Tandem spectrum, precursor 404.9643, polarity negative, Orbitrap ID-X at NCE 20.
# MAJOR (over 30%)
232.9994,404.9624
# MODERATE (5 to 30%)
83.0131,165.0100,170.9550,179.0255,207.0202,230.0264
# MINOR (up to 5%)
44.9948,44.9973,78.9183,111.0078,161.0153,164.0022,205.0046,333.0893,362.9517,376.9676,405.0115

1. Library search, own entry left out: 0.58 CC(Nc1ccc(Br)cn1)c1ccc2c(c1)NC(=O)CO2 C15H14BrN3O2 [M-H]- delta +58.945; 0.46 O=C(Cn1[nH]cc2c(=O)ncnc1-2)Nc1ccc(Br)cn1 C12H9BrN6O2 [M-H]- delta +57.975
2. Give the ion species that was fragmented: [M-H]-
3. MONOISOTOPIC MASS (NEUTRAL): 405.9720
4. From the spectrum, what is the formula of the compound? C17H12BrClN2O3
5. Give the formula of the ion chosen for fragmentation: C17H11BrClN2O3-
6. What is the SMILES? CC(=O)C1=C(O)C(=O)N(c2ccc(Br)cn2)C1c1ccc(Cl)cc1
7. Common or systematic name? 4-acetyl-1-(5-bromo-2-pyridinyl)-5-(4-chlorophenyl)-3-hydroxy-1,5-dihydro-2H-pyrrol-2-one
